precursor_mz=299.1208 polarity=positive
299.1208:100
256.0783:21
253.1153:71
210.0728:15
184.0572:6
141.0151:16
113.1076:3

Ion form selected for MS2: [M+H]+
Neutral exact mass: 298.1129
Possible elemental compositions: C14H16F2N2O3 (+2.1 ppm), C19H19ClO (+3.6 ppm), C17H15FN2O2 (+5.9 ppm); 37 CHNOPSFCl formulas within 10 ppm
Formula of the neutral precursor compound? C14H16F2N2O3
Anyone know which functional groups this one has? carboxylic acid; amide; tertiary amine; benzene ring; piperazine; aryl fluoride
Which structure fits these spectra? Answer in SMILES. CC(C(=O)O)N1CCN(C(=O)c2c(F)cccc2F)CC1
Instrument: Bruker timsTOF Pro 2
CE: 20 eV
Collision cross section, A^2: 167.3
